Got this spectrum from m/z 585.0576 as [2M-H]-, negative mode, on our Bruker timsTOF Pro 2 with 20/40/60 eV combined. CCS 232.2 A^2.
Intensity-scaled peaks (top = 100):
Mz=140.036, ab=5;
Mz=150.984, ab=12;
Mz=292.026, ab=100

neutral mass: 293.0333
formula: C11H10F3NO3S
rdbe: 6
groups: carboxylic acid; amide; thiophene; trifluoromethyl
smiles: O=C(NCC1(C(=O)O)CC1)c1cscc1C(F)(F)F
